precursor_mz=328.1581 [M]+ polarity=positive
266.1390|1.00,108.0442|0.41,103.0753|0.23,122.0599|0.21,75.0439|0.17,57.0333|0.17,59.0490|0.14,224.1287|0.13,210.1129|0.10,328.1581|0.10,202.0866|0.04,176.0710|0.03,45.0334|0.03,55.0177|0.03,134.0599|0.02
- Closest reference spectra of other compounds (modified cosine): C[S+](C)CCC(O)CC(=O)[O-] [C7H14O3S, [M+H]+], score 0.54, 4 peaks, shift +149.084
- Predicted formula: C16H26NO4S+
- Main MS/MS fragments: 266.1390 C14H20NO4+; 122.0599 C7H8NO+; 108.0442 C6H6NO+; 103.0753 C5H11O2+; 75.0439 C3H7O2+
- Exam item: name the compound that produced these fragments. Suplatast
- Compound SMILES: CCOCC(O)COc1ccc(NC(=O)CC[S+](C)C)cc1
- Instrument: Orbitrap ID-X
- Which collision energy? NCE 20/30/60 merged
